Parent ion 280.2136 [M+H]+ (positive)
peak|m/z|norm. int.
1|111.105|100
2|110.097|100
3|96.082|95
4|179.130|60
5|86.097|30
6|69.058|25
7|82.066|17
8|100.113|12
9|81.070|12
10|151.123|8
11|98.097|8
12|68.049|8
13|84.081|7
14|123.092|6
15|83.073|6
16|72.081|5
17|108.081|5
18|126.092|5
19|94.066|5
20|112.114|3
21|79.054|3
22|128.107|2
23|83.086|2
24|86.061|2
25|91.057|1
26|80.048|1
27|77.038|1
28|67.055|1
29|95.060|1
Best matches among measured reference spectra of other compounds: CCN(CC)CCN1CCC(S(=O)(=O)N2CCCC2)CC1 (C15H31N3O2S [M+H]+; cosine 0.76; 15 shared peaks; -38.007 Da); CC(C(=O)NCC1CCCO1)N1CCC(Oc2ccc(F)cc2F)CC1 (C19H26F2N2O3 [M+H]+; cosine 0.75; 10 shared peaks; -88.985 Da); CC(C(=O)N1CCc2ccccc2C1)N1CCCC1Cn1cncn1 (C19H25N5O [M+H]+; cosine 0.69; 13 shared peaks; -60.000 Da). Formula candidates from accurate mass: C14H25N5O (+1.5 ppm), C12H30N3O2P (-4.4 ppm), C13H30ClN3O (-5.1 ppm); 5 CHNOPSFCl formulas within 10 ppm. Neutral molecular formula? C14H25N5O. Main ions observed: 179.130 C9H15N4+, 111.105 C7H13N+, 110.097 C7H12N+, 100.113 C6H14N+, 96.082 C6H10N+, 86.097 C5H12N+, 82.066 C5H8N+, 69.058 C4H7N+. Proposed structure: CC(C(=O)N(C)C(C)C)N1CCC(n2ccnn2)CC1. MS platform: Bruker timsTOF Pro 2. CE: 40 eV. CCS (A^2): 170.0.
